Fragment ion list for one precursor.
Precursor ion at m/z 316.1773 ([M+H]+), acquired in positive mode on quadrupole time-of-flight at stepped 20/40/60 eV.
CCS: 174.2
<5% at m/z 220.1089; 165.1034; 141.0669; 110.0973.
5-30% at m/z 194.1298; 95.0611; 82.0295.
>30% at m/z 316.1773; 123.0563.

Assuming [M+H]+, what neutral mass results? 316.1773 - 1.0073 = 315.1700 Da.
At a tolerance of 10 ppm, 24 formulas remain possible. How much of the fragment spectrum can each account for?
C16H21N5O2 +1.6 ppm, 100%
C13H22FN5O3 -2.0 ppm, 100%
C14H26N3O3P -3.7 ppm, 100%
C15H26ClN3O2 -4.2 ppm, 99%
Fragment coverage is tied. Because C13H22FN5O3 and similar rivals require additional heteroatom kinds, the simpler C16H21N5O2 is chosen (+1.6 ppm; RDBE 9).
Major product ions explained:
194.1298 C10H16N3O+, loss of C6H6N2O
123.0563 C6H7N2O+, loss of C10H15N3O
95.0611 C5H7N2+, loss of C11H15N3O2
Substructure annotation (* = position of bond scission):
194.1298 *N1CC2CCCC2(c2nc(C)no2)C1
123.0563 *C(=O)c1nc(C)[nH]c1C
95.0611 *c1nc(C)[nH]c1C
Formula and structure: C16H21N5O2; Cc1noc(C23CCCC2CN(C(=O)c2nc(C)[nH]c2C)C3)n1
